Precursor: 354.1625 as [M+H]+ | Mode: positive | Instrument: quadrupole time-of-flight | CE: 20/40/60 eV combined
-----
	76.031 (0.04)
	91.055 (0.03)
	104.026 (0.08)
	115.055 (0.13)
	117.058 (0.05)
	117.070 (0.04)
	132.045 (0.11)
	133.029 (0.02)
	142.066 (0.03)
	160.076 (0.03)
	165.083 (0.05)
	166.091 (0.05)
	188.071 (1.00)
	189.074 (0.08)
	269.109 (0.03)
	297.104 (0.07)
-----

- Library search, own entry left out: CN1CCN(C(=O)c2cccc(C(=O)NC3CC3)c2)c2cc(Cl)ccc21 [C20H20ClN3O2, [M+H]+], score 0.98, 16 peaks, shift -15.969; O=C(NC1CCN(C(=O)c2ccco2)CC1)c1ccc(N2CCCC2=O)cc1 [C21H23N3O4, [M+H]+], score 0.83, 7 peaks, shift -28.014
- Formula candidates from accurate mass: C20H20FN3O2 (+3.6 ppm), C15H29ClNO4P (+8.4 ppm), C13H25F2N5S2 (+9.3 ppm), C16H23N3O6 (-9.8 ppm); 54 CHNOPSFCl formulas within 10 ppm
- Formula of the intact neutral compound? C20H20FN3O2
- Groups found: amide; aniline nitrogen; benzene ring; aryl fluoride
- Proposed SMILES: CN1CCN(C(=O)c2cccc(C(=O)NC3CC3)c2)c2cc(F)ccc21
